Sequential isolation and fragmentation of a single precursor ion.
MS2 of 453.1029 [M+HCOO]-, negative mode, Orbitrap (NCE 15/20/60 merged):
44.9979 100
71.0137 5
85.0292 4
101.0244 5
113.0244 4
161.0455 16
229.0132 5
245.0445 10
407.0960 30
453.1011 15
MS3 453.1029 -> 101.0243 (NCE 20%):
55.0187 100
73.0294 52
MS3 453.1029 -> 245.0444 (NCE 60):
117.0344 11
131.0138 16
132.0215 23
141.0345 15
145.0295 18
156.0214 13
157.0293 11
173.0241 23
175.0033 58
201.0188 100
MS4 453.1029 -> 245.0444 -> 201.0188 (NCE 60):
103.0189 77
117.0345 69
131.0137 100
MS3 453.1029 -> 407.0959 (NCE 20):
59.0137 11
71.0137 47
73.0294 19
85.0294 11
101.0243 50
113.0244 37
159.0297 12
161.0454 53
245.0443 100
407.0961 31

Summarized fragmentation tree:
C20H21O12- -(C16H16O9)-> C4H5O3-
C20H21O12- -(C7H12O7)-> C13H9O5- -(C2H4O)-> C11H5O4-
C20H21O12- -(CH2O2)-> C19H19O10-
formula	C19H20O10
class	Benzopyrans / 1-benzopyrans
np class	Polyketides; Chromanes
name	Khelloside
smiles	COc1c2ccoc2cc2oc(COC3OC(CO)C(O)C(O)C3O)cc(=O)c12
